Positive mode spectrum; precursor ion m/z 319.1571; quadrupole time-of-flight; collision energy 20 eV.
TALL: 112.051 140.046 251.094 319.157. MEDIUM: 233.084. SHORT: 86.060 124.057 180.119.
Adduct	[M+H]+
Formula	C16H19FN4O2
Groups	amide; benzene ring; aryl fluoride
Smiles	Cn1cnn(CC(=O)N(c2ccc(F)cc2)C2CCCC2)c1=O
